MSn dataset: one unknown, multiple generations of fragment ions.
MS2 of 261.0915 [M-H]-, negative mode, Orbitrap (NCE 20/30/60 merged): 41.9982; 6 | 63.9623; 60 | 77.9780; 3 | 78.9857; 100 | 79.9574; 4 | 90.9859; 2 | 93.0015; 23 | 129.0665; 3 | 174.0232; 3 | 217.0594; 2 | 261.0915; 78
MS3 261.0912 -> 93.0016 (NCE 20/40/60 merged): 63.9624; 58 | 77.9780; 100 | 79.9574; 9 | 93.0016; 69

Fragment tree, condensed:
C10H17N2O4S- -(C8H12N2O2)-> C2H5O2S-
FORMULA: C10H18N2O4S
SMILES: O=C(NC1CCCS(=O)(=O)C1)N1CCOCC1
